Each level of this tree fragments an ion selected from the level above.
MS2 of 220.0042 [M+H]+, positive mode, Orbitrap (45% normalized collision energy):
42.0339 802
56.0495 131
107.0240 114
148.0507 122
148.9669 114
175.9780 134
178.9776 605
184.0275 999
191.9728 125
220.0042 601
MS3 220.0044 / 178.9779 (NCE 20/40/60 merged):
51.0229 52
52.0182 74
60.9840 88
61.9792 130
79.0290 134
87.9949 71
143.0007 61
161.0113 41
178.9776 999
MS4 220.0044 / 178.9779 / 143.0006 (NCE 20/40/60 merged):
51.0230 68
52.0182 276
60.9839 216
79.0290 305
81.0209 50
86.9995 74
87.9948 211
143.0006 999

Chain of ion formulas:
C7H8Cl2N3O+, minus C2H3N gives C5H5Cl2N2O+, minus ClH gives C5H4ClN2O+
Proposed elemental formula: C7H7Cl2N3O. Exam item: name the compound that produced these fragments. 5,8-DICHLORO-3,4-DIHYDRO-4-METHYL-2H-PYRIDAZINO[4,5-B][1,4]OXAZINE. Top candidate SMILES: CN1CCOc2c(Cl)nnc(Cl)c21.
